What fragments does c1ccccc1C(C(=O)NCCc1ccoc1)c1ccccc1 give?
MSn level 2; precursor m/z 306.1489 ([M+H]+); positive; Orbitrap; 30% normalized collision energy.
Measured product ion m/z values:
{"msms": [[67.054, 10, "C5H7+"], [83.049, 10, "C5H7O+"], [95.049, 97, "C6H7O+"], [106.065, 19, "C7H8N+"], [112.076, 30, "C6H10NO+"], [134.060, 45, "C8H8NO+"], [167.085, 100, "C13H11+"], [212.107, 41, "C14H14NO+"]]}
